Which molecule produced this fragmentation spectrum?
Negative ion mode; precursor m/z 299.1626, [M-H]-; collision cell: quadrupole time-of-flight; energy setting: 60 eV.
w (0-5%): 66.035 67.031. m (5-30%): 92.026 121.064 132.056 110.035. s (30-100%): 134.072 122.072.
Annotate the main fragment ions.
134.072 C7H8N3-; 132.056 C7H6N3-; 122.072 C6H8N3-; 110.035 C4H4N3O-; 92.026 C4H2N3-; 66.035 C4H4N-
m/z 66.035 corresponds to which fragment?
C4H4N-
Empirical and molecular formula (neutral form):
C15H20N6O
Sum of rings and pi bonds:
9
Enter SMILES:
Cc1nnc(C2OCCC2CNc2ccnc(C3CC3)n2)[nH]1
Q: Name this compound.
2-cyclopropyl-N-{[(2S,3S)-2-(5-methyl-4H-1,2,4-triazol-3-yl)oxolan-3-yl]methyl}pyrimidin-4-amine
